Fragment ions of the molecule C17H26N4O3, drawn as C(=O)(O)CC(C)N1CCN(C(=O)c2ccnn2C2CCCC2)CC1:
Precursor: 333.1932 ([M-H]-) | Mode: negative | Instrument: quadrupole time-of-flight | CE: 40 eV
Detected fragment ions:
BEGIN PEAKS
67.031/23 = C3H3N2-
111.057/100 = C5H7N2O-
124.052/7 = C5H6N3O-
135.093/11 = C8H11N2-
153.078/12
161.071/25
179.089/16
179.095/60 = C8H11N4O-
191.107/14
192.111/42
204.115/7 = C11H14N3O-
247.158/13 = C13H19N4O-
END PEAKS
